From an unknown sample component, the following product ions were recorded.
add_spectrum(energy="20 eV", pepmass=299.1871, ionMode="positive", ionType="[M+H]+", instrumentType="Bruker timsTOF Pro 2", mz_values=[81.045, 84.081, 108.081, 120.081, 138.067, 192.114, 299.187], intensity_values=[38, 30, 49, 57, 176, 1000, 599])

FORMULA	C17H22N4O
SMILES	CN(c1ccccc1)C1CCN(C(=O)Cn2cccn2)CC1
